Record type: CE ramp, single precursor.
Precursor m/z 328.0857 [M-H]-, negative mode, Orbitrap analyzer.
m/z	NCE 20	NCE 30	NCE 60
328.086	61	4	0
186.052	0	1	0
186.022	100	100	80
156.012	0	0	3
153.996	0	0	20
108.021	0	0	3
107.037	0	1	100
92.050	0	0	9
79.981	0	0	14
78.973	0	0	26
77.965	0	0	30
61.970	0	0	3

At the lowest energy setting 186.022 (C7H8NO3S-) is the base peak; at the highest, 107.037 (C6H5NO-) is.
fragments: 186.022 C7H8NO3S-; 153.996 C6H4NO2S-; 107.037 C6H5NO-; 79.981 H2NO2S-; 78.973 HNO2S-; 77.965 NO2S-
formula: C14H19NO6S
smiles: COc1ccccc1S(=O)(=O)NCC1(C(=O)O)CCOCC1
